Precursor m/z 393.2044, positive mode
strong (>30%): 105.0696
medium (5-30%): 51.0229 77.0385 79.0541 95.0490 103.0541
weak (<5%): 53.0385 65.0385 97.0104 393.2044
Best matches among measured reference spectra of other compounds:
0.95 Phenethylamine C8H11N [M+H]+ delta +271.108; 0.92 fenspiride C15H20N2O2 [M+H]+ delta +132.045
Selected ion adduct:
[M+H]+
Anyone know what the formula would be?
C21H24N6O2
How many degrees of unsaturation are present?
13
Annotated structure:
Cc1ccccc1Cn1c(-n2nc(CC)cc2CC)nc2c1c(=O)[nH]c(=O)n2C
Instrument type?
Orbitrap ID-X, MSn scans merged into one pseudo-MS2
Energy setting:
stepped or merged NCE 20/30/40/60
